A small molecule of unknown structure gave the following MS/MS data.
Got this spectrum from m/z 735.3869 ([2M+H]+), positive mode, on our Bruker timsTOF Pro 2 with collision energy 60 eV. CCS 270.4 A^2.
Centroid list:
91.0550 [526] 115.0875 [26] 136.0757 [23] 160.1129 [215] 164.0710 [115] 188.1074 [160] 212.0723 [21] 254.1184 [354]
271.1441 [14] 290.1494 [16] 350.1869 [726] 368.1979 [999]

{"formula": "C21H25N3O3", "smiles": "CC(C)c1cc(C(=O)NC2CCCN(Cc3ccccc3)C2=O)cc(O)n1"}
